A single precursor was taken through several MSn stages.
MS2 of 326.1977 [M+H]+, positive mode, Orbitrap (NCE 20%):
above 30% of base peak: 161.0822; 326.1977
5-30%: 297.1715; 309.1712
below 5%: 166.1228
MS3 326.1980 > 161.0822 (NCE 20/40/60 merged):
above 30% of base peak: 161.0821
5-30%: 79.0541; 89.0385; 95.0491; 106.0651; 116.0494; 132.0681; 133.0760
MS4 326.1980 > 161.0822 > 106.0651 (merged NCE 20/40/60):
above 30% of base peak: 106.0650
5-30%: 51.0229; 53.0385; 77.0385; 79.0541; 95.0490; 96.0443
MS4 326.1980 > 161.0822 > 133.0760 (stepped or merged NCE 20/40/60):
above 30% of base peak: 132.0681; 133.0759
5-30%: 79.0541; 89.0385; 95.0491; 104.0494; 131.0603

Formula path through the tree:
C18H24N5O+ -(C10H15NO)-> C8H9N4+ -(CHN3)-> C7H8N+
C18H24N5O+ -(C10H15NO)-> C8H9N4+ -(N2)-> C8H9N2+
1. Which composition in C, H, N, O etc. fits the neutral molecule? C18H23N5O
2. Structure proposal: c1(-c2ccn[nH]2)cncc(NC(=O)CC2CNC3CCCCC23)c1
